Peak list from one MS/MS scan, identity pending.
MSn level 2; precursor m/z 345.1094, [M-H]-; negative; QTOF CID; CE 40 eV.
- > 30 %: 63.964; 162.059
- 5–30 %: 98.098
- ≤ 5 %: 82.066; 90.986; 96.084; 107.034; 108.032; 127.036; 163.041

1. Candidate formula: C15H20F2N2O3S
2. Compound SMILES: Cc1cc(F)c(CNC(=O)N2CCS(=O)(=O)CCC2C)c(F)c1
